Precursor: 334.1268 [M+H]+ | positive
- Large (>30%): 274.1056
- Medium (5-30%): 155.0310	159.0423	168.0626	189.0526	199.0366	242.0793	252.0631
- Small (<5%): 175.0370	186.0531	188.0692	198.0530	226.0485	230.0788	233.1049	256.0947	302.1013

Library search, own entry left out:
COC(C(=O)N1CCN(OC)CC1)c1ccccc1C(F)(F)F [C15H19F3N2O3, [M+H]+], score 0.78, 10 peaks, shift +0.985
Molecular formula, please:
C15H18F3NO4
Exam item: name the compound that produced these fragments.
rac-1-[(3R,4R)-3-hydroxy-4-methoxypyrrolidin-1-yl]-2-methoxy-2-[2-(trifluoromethyl)phenyl]ethan-1-one
Canonical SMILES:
COC(C(=O)N1CC(O)C(OC)C1)c1ccccc1C(F)(F)F
MS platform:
Bruker timsTOF Pro 2
Collision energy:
40 eV
CCS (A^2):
164.4
